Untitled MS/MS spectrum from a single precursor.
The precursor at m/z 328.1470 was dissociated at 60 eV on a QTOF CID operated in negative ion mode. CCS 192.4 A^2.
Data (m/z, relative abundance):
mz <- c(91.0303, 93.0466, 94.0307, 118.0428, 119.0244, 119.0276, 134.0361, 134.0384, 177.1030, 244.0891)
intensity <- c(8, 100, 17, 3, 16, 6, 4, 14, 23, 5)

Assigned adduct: [M-H]-. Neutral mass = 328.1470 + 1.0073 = 329.1543 Da.
Taking C18H20FN3O2 from the 39 candidates at 10 ppm (+1.0 ppm error, RDBE 10).
MS2 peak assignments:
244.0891 C13H11FN3O-, loss of C5H8O
177.1030 C10H13N2O-, loss of C8H6FNO
134.0361 C6H4N3O-, loss of C12H15FO
119.0244 C6H3N2O-, loss of C12H16FNO
91.0303 C5H3N2-, loss of C13H16FNO2
Annotation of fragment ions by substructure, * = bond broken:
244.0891 *Nc1ccc(C(=O)NCc2ccc(F)cc2)cn1
177.1030 *c1ccc(NC(=O)C(C)(C)C)nc1
134.0361 *NC(=O)c1ccc(N*)nc1
91.0303 *Nc1ccc(*)cn1
Hence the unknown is CC(C)(C)C(=O)Nc1ccc(C(=O)NCc2ccc(F)cc2)cn1, corresponding to C18H20FN3O2.
